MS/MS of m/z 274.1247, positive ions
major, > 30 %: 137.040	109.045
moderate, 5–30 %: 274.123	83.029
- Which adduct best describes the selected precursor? [M+H-H2O]+
- What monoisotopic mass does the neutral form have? 291.1271
- Possible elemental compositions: C8H20ClF2N5O2 (+2.2 ppm), C16H18FNO3 (+3.1 ppm), C16H21NO2S (-4.5 ppm), C11H16F3N5O (-9.3 ppm); 22 CHNOPSFCl formulas within 10 ppm
- Formula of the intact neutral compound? C16H18FNO3
- What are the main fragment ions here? 137.040 C8H6FO+, 109.045 C7H6F+
- Deduced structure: C1(C(=O)O)CC12CCN(C(=O)c1ccc(F)cc1C)CC2
- Instrument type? Bruker timsTOF Pro 2
- CE: stepped 20/40/60 eV
- Collision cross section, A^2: 156.2
